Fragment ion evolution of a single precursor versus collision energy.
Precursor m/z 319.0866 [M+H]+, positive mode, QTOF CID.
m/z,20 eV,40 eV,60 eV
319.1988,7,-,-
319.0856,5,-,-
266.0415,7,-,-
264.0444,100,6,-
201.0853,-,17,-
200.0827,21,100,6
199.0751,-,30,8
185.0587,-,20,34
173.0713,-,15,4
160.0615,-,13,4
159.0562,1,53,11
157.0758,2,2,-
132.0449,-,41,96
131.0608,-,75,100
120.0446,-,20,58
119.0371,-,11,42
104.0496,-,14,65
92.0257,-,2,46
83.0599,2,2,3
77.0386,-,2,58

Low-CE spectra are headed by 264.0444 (C11H10N3O3S+); high-CE spectra are headed by 131.0608 (C8H7N2+).
Which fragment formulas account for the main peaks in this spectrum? 264.0444 C11H10N3O3S+, 173.0713 C10H9N2O+, 132.0449 C8H6NO+, 131.0608 C8H7N2+, 120.0446 C7H6NO+, 104.0496 C7H6N+, 77.0386 C6H5+. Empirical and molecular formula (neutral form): C14H14N4O3S. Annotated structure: C#CCNC(=O)c1ccccc1NS(=O)(=O)c1cn(C)cn1.
